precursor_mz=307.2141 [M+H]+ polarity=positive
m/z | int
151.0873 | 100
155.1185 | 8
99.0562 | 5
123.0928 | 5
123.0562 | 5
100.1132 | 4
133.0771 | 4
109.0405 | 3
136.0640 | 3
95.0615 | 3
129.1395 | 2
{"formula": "C16H26N4O2", "fragments": "155.1185 C8H15N2O+, 151.0873 C8H11N2O+, 123.0928 C7H11N2+, 123.0562 C6H7N2O+, 99.0562 C4H7N2O+", "smiles": "Cc1n[nH]c(C(C)C)c1C(=O)N1CCN(CC(C)C)C(=O)C1", "instrument": "Bruker timsTOF Pro 2", "collision_energy": "40 eV", "ccs": "180.3"}
